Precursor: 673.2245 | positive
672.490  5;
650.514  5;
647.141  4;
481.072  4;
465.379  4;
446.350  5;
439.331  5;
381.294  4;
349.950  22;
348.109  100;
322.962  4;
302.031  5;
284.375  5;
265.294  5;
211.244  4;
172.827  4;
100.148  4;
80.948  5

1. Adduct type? [2M+Na]+
2. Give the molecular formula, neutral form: C16H15N5O3
3. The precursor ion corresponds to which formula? C32H30N10NaO6+
4. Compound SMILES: NC(=O)c1ccccc1NC(=O)CCn1nc2ccccn2c1=O
5. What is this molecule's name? 2-(3-{3-oxo-2H,3H-[1,2,4]triazolo[4,3-a]pyridin-2-yl}propanamido)benzamide
6. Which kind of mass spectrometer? Bruker timsTOF Pro 2
7. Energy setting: 40 eV
8. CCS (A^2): 238.0
